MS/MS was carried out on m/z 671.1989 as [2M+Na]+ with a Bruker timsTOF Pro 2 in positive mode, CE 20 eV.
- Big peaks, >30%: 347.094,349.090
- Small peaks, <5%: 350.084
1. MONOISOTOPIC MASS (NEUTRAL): 324.1041
2. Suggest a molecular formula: C16H18ClFN2O2
